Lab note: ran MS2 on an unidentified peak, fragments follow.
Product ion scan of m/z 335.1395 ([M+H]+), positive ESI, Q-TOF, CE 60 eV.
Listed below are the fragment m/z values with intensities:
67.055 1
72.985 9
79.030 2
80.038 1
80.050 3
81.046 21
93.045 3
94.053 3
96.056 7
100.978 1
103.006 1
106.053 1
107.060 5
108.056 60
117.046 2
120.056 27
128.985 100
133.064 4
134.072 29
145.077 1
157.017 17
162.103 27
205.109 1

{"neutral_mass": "334.1309", "formula": "C15H19ClN6O", "groups": "amide, aniline nitrogen, pyrrolidine, pyrazole, aryl chloride", "smiles": "Clc1cnn(CC)c1C(=O)NCC1CCCN1c1cccnn1"}
